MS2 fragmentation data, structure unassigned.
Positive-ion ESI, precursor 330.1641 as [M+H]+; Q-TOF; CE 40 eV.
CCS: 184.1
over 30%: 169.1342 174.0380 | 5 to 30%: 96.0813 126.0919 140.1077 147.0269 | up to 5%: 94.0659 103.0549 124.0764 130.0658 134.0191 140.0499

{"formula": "C18H23N3OS", "smiles": "CN(C)C(=O)C1CCN(Cc2ncc(-c3ccccc3)s2)CC1"}
